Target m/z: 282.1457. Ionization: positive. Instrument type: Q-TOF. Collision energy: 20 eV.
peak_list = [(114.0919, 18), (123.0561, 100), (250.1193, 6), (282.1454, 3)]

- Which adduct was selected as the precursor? [M+H]+
- Possible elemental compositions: C14H15N7 (-1.7 ppm), C16H18F3N (-2.5 ppm), C13H19N3O4 (+3.1 ppm), C13H19F4NO (-6.6 ppm), C10H23N3O4S (-8.9 ppm); 18 CHNOPSFCl formulas within 10 ppm
- MolecularFormula: C13H19N3O4
- Peak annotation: 250.1193 C12H16N3O3+; 123.0561 C6H7N2O+; 114.0919 C6H12NO+
- Parent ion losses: CH4O (methanol) to 250.1193
- Write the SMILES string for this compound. COCC1(C(=O)O)CCCN1C(=O)c1cn(C)nc1C
